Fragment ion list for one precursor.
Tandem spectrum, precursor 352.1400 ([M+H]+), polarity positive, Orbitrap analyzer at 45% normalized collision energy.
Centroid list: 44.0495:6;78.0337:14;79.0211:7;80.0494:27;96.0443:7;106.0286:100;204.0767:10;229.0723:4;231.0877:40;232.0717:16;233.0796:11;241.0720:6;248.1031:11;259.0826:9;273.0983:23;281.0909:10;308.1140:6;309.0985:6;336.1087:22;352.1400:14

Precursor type [M+H]+; M(neutral) = 352.1400 - 1.0073 = 351.1327 Da.
Even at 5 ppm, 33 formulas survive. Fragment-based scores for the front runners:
C18H25NO2S2 +0.1 ppm, 86%
C15H21ClF3N3O +0.6 ppm, 97%
C10H21N7O5S +0.7 ppm, 94%
C18H17N5O3 -1.2 ppm, 98%
C10H19ClFN9O2 -2.0 ppm, 92%
Equal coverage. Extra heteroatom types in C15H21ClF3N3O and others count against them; C18H17N5O3 stands (-1.2 ppm, RDBE 13).
Breaking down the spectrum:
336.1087 C17H14N5O3+, loss of CH4
273.0983 C13H13N4O3+, loss of C5H5N
233.0796 C11H11N3O3+, loss of C7H7N2
232.0717 C11H10N3O3+, loss of C7H8N2
231.0877 C11H11N4O2+, loss of C7H7NO
204.0767 C10H10N3O2+, loss of C8H8N2O
106.0286 C6H4NO+, loss of C12H14N4O2
80.0494 C5H6N+, loss of C13H12N4O3
78.0337 C5H4N+, loss of C13H14N4O3
The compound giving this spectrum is PIK-90, C18H17N5O3, SMILES n1cccc(C(=O)N=c2nc3c(OC)c(OC)ccc3c3n2CCN3)c1.
